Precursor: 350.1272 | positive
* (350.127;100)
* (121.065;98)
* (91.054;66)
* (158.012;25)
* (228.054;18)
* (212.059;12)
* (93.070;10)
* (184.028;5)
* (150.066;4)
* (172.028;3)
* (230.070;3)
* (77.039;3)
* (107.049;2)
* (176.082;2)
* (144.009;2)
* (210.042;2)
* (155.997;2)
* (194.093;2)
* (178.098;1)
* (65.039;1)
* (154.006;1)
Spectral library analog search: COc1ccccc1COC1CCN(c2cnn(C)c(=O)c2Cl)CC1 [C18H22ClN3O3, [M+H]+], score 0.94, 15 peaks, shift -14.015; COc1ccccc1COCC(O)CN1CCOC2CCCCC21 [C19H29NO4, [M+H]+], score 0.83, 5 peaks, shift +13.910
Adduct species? [M+H]+
Deduce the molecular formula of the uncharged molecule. C17H20ClN3O3
Can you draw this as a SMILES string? COc1ccccc1COC1CCN(c2cn[nH]c(=O)c2Cl)CC1
Which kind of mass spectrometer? Bruker timsTOF Pro 2
Energy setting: stepped 20/40/60 eV
CCS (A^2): 173.4
